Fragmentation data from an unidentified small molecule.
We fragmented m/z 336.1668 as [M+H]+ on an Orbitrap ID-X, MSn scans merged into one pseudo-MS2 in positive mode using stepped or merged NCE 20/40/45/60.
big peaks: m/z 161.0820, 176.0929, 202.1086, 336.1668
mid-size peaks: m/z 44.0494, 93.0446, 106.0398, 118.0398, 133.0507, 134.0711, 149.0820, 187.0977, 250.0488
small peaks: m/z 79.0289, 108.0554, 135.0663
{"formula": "C16H17N9", "smiles": "Cn1cnc2c(N3CCN(c4ncnc5cc[nH]c45)CC3)ncnc21"}
